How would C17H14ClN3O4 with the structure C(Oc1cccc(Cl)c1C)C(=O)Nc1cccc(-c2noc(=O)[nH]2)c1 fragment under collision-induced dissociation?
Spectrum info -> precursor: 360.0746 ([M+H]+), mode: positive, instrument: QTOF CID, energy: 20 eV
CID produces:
125.016=6 = C7H6Cl+|127.031=5 = C7H8Cl+|134.072=7 = C7H8N3+|146.072=27|155.026=100 = C8H8ClO+|159.055=2|174.067=5 = C9H8N3O+|175.074=5|178.062=3 = C8H8N3O2+|183.021=5 = C9H8ClO2+|190.061=7 = C9H8N3O2+|218.057=3 = C10H8N3O3+|259.063=6|316.085=9 = C16H15ClN3O2+|360.075=4 = C17H15ClN3O4+
Collision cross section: 208.2
